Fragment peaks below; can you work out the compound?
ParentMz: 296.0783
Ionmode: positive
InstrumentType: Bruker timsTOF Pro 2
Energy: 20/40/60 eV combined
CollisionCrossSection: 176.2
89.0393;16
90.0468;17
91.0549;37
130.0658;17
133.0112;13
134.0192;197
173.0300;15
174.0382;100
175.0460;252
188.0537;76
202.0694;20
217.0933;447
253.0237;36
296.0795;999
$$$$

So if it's [M+H]+, the molecule itself is 296.0783 - 1.0073 = 295.0710 Da.
43 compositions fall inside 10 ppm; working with C14H17NO2S2 (+3.2 ppm; RDBE 7).
Main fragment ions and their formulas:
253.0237 C11H11NO2S2+, loss of C3H7
217.0933 C13H15NS+, loss of CH3O2S
188.0537 C11H10NS+, loss of C3H8O2S
175.0460 C10H9NS+, loss of C4H9O2S
174.0382 C10H8NS+, loss of C4H10O2S
Fragment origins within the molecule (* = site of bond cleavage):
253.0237 *Cc1nc(-c2ccc(S(C)(=O)=O)cc2)cs1
217.0933 *c1ccc(-c2csc(CCCC)n2)cc1
188.0537 *CCc1nc(-c2ccc(*)cc2)cs1
175.0460 *Cc1nc(-c2ccc(*)cc2)cs1
So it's CCCCc1nc(-c2ccc(S(C)(=O)=O)cc2)cs1, which fits C14H17NO2S2.
